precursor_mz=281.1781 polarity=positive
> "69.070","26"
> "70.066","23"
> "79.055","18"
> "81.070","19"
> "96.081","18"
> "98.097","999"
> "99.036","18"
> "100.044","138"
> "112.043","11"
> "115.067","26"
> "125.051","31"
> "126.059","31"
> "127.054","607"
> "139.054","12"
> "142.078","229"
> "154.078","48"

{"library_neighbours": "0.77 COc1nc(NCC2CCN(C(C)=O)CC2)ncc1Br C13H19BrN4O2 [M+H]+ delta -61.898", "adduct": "[M+H]+", "formula": "C14H21FN4O", "smiles": "CCc1ncnc(NCC2CCN(C(C)=O)CC2)c1F", "instrument": "Bruker timsTOF Pro 2", "collision_energy": "60 eV", "ccs": "168.7"}
